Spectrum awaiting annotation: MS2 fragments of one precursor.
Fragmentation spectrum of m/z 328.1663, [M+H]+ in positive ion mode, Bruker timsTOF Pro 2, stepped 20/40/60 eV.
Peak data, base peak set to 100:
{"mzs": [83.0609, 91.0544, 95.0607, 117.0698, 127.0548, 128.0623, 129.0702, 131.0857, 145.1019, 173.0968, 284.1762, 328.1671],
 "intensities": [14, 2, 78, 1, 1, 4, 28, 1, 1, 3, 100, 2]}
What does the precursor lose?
CO2 (carbon dioxide) to 284.1762
What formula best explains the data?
C18H21N3O3
In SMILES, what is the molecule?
C(=O)(CC1CCc2ccccc2C1)NC(C(=O)O)c1ccnn1C
